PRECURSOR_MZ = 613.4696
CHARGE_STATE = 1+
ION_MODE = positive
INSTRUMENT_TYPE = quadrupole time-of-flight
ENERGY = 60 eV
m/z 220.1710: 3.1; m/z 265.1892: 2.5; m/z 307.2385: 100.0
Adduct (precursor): [2M+H]+
Composition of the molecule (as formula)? C18H30N2O2
Ring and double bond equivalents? 5
Elucidated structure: CCCNC(=O)C12CC3CC(C1)CC(C(=O)NCCC)(C3)C2
Name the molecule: N1,N3-dipropyladamantane-1,3-dicarboxamide
